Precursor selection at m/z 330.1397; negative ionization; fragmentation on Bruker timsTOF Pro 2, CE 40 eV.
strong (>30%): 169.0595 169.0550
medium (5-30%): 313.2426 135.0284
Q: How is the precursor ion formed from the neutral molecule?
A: [M-H]-
Q: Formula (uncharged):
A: C16H21N5OS
Q: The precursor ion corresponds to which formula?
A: C16H20N5OS-
Q: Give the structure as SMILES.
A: CNC(=O)C(Cc1ccccc1)Sc1nnnn1C1CCCC1
